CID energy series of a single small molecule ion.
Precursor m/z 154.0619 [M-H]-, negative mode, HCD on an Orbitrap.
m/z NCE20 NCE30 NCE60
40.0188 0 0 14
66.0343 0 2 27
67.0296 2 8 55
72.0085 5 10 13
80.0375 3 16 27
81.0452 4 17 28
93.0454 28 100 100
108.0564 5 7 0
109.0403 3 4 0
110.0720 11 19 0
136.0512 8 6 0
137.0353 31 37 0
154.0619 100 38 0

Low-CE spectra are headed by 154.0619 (C6H8N3O2-); high-CE spectra are headed by 93.0454 (C5H5N2-).
fragments: 137.0353 C6H5N2O2-; 110.0720 C5H8N3-; 93.0454 C5H5N2-; 81.0452 C4H5N2-; 80.0375 C4H4N2-; 72.0085 C2H2NO2-; 67.0296 C3H3N2-; 66.0343 C4H4N-
formula: C6H9N3O2
name: L-histidine
smiles: NC(Cc1cnc[nH]1)C(=O)O
